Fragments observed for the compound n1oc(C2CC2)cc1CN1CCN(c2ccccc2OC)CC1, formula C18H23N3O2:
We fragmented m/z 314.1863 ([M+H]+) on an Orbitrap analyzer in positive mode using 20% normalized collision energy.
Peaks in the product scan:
Abundant (above 30% of base peak):
314.1864, 205.1333
Less abundant (5-30%):
215.0738
Low abundance (below 5%):
286.1668, 185.0960, 163.0864, 151.1113, 102.0908
